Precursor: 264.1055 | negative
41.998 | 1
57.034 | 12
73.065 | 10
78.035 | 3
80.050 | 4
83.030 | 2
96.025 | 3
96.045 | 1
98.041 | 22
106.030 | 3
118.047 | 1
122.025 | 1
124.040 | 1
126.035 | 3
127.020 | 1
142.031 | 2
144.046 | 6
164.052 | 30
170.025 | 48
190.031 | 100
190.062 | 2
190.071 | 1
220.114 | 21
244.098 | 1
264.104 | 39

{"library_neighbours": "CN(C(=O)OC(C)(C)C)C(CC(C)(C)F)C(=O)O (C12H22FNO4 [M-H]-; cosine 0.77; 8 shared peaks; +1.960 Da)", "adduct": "[M-H]-", "neutral_mass": "265.1126", "candidate_formulas": "C11H17F2NO4 (+0.8 ppm), C7H16FN7OS (+2.5 ppm), C14H19NO2S (-3.3 ppm), C12H13F2N5 (-4.2 ppm); 5 CHNOPSFCl formulas within 5 ppm", "formula": "C11H17F2NO4", "groups": "carboxylic acid; carbamate; piperidine", "smiles": "C(=O)(O)C1CC(F)(F)CCN1C(=O)OC(C)(C)C", "instrument": "Orbitrap ID-X", "collision_energy": "NCE 20/30/60 merged"}
